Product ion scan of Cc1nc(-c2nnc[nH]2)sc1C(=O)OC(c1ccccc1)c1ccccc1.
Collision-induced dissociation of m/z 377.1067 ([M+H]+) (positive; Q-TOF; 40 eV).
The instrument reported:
productMz = 152.063; h = 11
productMz = 165.071; h = 13; assignment = C13H9+
productMz = 166.078; h = 7; assignment = C13H10+
productMz = 167.086; h = 100; assignment = C13H11+
productMz = 203.086; h = 2
productMz = 204.094; h = 4
productMz = 255.071; h = 5; assignment = C13H11N4S+
productMz = 256.078; h = 3
productMz = 333.118; h = 13; assignment = C19H17N4S+
CCS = 196.0
